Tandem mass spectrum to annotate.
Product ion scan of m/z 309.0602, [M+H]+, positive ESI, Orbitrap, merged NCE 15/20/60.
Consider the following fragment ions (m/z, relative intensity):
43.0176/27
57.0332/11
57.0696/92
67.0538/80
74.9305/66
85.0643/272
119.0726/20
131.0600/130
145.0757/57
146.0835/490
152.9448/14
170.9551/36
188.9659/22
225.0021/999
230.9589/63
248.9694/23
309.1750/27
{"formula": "C14H17BrN2O", "smiles": "Brc1c(C)c(C)cc2c1cnn2C1CCCCO1"}
